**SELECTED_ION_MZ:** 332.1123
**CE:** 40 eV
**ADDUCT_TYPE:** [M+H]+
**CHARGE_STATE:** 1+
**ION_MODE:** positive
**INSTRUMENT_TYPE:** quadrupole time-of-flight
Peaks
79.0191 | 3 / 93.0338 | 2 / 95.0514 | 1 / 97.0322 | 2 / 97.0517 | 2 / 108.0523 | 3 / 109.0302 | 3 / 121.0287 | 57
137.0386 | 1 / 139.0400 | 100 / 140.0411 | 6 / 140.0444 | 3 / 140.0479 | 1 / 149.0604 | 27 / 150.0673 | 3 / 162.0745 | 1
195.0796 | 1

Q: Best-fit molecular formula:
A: C17H17NO6
Q: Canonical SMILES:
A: CC1Oc2ccccc2OC1C(=O)NCc1cc(C(=O)O)c(C)o1
